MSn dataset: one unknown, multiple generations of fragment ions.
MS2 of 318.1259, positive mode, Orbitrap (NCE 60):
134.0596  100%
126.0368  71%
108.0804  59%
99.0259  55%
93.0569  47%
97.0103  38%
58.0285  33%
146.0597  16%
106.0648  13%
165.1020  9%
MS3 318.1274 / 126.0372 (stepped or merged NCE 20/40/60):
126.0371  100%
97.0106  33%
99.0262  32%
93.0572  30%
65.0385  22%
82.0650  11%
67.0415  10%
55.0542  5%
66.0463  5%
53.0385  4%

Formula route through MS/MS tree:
C16H20N3O2S+, minus C10H12N2O2 gives C6H8NS+
1. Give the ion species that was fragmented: [M+H]+
2. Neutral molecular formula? C16H19N3O2S
3. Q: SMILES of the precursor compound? CNC(=O)c1ccc(NC(=O)C(N)Cc2cccs2)c(C)c1
4. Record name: 4-[2-amino-3-(thiophen-2-yl)propanamido]-N,3-dimethylbenzamide
